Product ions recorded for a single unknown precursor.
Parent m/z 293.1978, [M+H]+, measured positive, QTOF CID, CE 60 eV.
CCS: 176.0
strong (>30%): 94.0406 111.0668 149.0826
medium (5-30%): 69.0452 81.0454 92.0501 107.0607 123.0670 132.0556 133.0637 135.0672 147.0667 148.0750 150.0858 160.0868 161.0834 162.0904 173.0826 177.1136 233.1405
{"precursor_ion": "C15H25N4O2+", "fragments": "161.0834 C8H9N4+, 149.0826 C7H9N4+, 135.0672 C6H7N4+, 111.0668 C4H7N4+, 94.0406 C4H4N3+", "formula": "C15H24N4O2", "rdbe": "6", "smiles": "COC1(CNc2nccc(NC3CCCOC3)n2)CCC1"}
